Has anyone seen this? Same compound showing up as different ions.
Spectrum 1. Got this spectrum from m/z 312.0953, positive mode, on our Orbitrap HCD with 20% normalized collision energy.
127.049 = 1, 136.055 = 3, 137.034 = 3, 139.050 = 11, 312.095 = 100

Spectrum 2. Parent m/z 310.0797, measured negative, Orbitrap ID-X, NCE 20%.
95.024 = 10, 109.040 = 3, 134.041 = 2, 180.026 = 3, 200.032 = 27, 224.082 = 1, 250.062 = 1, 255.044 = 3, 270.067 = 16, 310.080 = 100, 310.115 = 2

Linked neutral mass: 311.0880 from 312.0953 as [M+H]+, 311.0870 from 310.0797 as [M-H]-
Question: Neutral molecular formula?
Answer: C14H12F3N3O2
Question: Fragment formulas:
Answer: from the [M-H]- precursor, 270.067 C14H9FN3O2-; 109.040 C5H5N2O-; 95.024 C4H3N2O-
Question: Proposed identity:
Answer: 2-METHOXY-N-{[2-(TRIFLUOROMETHYL)PHENYL]METHYL}PYRIMIDINE-5-CARBOXAMIDE
Question: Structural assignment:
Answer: COc1ncc(C(=O)NCc2ccccc2C(F)(F)F)cn1
